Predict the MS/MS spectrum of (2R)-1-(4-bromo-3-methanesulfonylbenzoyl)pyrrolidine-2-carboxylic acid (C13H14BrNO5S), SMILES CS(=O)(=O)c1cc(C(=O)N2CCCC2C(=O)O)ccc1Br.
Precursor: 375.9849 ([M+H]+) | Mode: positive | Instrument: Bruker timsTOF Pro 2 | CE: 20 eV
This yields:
    70.065=65
    260.922=489
    263.919=100
    329.978=643
    331.977=1000
    375.988=89
